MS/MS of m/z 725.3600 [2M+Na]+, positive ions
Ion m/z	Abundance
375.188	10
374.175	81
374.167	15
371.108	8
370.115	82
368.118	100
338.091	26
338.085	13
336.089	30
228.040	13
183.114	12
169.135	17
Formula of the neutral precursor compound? C19H26FNO4. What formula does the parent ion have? C38H52F2N2NaO8+. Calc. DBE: 7. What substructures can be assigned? amide, benzene ring, aryl fluoride. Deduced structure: CCOC1CC(NC(=O)COc2cc(C)ccc2F)C12CCOCC2. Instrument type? Bruker timsTOF Pro 2. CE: 40 eV. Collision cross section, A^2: 259.9.
